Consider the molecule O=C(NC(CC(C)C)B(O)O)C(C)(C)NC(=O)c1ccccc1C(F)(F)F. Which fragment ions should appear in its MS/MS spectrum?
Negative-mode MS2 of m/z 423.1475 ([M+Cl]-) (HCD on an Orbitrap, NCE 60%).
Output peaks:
• 41.998 → 8 "CNO-",
• 42.999 → 100 "BO2-",
• 113.078 → 60 "C5H10BO2-",
• 140.089 → 18 "C6H11BNO2-",
• 145.027 → 9 "C7H4F3-",
• 180.120 → 12 "C9H15BNO2-"
